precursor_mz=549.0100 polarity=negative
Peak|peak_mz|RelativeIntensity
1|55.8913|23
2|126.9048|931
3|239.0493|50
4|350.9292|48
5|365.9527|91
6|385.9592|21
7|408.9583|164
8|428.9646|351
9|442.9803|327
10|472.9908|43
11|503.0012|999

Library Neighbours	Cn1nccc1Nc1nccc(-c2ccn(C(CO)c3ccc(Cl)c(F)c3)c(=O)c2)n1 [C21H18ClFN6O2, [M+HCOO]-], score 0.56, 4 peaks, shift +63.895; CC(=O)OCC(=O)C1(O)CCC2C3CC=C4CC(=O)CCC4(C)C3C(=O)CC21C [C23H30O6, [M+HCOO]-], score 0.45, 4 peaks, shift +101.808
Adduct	[M+HCOO]-
Formula	C17H15F2IN4O4
Smiles	c1(Nc2ccc(I)cc2F)c(F)c(=O)n(C)c2ncn(CC(O)CO)c(=O)c12
Instrument	Orbitrap ID-X, MSn scans merged into one pseudo-MS2
Collision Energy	merged NCE 15/20/40/60
